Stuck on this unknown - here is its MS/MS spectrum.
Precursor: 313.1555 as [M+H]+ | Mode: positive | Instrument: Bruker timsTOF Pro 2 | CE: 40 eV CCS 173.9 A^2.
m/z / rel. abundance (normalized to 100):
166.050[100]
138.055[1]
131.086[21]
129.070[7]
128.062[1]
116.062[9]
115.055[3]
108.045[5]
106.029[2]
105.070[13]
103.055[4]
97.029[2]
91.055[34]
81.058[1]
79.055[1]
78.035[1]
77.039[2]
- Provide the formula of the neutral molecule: C18H20N2O3
- Groups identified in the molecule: ester; amide; methoxy; benzene ring
- Please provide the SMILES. COC(=O)c1ccc(C(=O)NC2CCC2c2ccccc2)n1C
